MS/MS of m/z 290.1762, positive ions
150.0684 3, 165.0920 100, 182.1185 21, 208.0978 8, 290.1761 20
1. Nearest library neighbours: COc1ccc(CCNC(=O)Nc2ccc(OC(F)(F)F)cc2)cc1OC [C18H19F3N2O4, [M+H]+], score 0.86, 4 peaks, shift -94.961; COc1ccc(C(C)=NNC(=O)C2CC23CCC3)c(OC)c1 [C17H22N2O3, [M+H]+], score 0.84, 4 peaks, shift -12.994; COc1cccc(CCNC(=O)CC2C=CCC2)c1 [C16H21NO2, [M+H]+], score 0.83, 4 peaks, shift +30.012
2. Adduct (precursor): [M+H]+
3. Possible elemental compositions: C14H24FNO4 (0.0 ppm), C17H23NO3 (+3.9 ppm), C7H21F2N7O3 (+5.3 ppm); 12 CHNOPSFCl formulas within 10 ppm
4. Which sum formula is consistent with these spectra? C17H23NO3
5. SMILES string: COc1ccc(CCNC(=O)CC2C=CCC2)cc1OC
6. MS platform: Bruker timsTOF Pro 2
7. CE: 20 eV
